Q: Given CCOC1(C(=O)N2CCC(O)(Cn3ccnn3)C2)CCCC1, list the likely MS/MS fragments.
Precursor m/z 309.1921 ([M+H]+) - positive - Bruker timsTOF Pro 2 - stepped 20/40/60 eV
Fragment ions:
BIG PEAKS [> 30 %]: m/z 95.049 [C6H7O+]	263.151 [C13H19N4O2+]	169.109 [C7H13N4O+]	85.065 [C5H9O+]	113.096 [C7H13O+]
MID-SIZE PEAKS [5–30 %]: m/z 82.065 [C5H8N+]	67.054 [C5H7+]	195.088 [C8H11N4O2+]	100.076 [C5H10NO+]	309.193 [C15H25N4O3+]	70.040 [C2H4N3+]	235.145
SMALL PEAKS [≤ 5 %]: m/z 97.040 [C4H5N2O+]	65.039 [C5H5+]	151.098 [C7H11N4+]	150.127 [C10H16N+]
CCS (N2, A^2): 168.8
